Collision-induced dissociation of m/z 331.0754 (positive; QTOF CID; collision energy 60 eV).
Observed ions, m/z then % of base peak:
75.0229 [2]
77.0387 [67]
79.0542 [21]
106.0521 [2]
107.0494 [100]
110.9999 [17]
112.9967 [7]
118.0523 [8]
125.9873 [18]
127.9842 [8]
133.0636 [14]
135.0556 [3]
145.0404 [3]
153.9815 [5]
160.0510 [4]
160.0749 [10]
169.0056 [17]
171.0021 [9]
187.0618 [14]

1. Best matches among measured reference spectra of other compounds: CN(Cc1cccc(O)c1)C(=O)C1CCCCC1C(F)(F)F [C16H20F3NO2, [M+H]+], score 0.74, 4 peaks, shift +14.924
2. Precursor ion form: [M+H]+
3. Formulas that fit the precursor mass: C11H17F2O7P (+0.4 ppm), C16H14N2O4S (+2.1 ppm), C20H6N6 (+8.3 ppm); 93 CHNOPSFCl formulas within 10 ppm
4. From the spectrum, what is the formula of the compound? C16H14N2O4S
5. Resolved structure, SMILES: CS(=O)(=O)c1ccc(-c2noc(Cc3cccc(O)c3)n2)cc1
